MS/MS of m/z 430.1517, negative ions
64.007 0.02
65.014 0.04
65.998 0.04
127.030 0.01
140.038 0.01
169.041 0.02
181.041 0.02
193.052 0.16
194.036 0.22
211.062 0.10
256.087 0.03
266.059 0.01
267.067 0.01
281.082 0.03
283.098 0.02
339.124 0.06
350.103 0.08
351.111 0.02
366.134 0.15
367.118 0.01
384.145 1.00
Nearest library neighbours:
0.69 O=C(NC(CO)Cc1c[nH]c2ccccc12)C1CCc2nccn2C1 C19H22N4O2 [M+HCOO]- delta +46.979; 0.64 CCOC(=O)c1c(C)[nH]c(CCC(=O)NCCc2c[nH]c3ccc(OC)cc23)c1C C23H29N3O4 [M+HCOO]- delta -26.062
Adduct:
[M+HCOO]-
Formulas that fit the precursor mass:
C22H19N5O2 (-1.0 ppm), C13H21FN9O2P (-1.3 ppm), C16H25Cl2N7 (-3.5 ppm), C9H23F4N7O3S (+4.1 ppm), C13H27N3O8S (+4.2 ppm); 43 CHNOPSFCl formulas within 5 ppm
What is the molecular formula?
C22H19N5O2
Structure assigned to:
Acumapimod
Structure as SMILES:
Cc1ccc(C(=O)NC2CC2)cc1-n1ncc(C(=O)c2cccc(C#N)c2)c1N
Which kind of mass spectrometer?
Orbitrap ID-X, MSn scans merged into one pseudo-MS2
CE:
merged NCE 15/20/40/60
